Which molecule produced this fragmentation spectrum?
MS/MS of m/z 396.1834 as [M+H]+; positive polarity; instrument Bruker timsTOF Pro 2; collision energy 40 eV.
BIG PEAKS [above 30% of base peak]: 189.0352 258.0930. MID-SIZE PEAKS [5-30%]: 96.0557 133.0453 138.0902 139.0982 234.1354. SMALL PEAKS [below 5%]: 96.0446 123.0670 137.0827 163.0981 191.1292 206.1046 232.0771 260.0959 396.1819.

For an [M+H]+ ion, the uncharged species has mass 396.1834 - 1.0073 = 395.1761 Da.
There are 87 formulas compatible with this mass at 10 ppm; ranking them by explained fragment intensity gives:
C12H24F2N9O2P +0.7 ppm, 100%
C21H22FN5O2 +0.9 ppm, 100%
C18H23F2N5O3 -2.0 ppm, 100%
C16H23ClFN9 +3.1 ppm, 100%
Both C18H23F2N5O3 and C21H22FN5O2 rationalize the MS/MS pattern to the same extent, and the correct formula is C21H22FN5O2 (+0.9 ppm, RDBE 13).
Here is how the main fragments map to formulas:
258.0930 C15H13FNO2+, loss of C6H10N4
234.1354 C11H16N5O+, loss of C10H7FO
189.0352 C11H6FO2+, loss of C10H17N5
139.0982 C6H11N4+, loss of C15H12FNO2
138.0902 C8H12NO+, loss of C13H11FN4O
133.0453 C9H6F+, loss of C12H17N5O2
96.0557 C4H6N3+, loss of C17H17FN2O2
Structural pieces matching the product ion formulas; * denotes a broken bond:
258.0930 *C1CCN(C(=O)c2ccc(-c3ccc(F)cc3)o2)C1
234.1354 *C(=O)N1CCC(N(C)Cc2nccc(N)n2)C1
189.0352 *C(=O)c1ccc(-c2ccc(F)cc2)o1
139.0982 *N(C)Cc1nccc(N)n1
The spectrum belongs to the C21H22FN5O2 compound CN(Cc1nccc(N)n1)C1CCN(C(=O)c2ccc(-c3ccc(F)cc3)o2)C1.
